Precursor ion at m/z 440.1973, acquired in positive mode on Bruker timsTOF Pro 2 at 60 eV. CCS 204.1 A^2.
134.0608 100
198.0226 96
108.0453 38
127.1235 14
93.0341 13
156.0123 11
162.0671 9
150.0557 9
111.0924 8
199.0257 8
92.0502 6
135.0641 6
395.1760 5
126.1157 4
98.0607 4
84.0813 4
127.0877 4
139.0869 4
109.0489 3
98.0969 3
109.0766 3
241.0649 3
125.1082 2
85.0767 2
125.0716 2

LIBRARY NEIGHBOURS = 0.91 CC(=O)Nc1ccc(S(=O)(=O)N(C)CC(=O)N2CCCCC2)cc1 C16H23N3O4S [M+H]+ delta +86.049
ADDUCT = [M+H]+
NEUTRAL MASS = 439.1889
CANDIDATE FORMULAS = C19H29N5O5S (+2.5 ppm), C24H35Cl2NS (+7.5 ppm), C16H28ClF6N5 (-8.5 ppm), C14H27ClFN9O4 (+9.5 ppm), C13H27FN9O5P (+9.9 ppm); 150 CHNOPSFCl formulas within 10 ppm
FORMULA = C19H29N5O5S
PRECURSOR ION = C19H30N5O5S+
FRAGMENTS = 198.0226 C8H8NO3S+, 134.0608 C8H8NO+, 108.0453 C6H6NO+
SMILES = CC(=O)Nc1ccc(S(=O)(=O)N(C)CC(=O)N2CCN(C(C)(C)C(N)=O)CC2)cc1
NAME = 2-methyl-2-{4-[2-(N-methyl-4-acetamidobenzenesulfonamido)acetyl]piperazin-1-yl}propanamide
